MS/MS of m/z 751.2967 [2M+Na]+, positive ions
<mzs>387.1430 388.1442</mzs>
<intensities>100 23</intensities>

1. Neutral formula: C20H20N4O3
2. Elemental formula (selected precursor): C40H40N8NaO6+
3. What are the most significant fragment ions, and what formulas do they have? 387.1430 C20H20N4NaO3+
4. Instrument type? Bruker timsTOF Pro 2
5. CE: 20 eV
6. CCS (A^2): 273.6
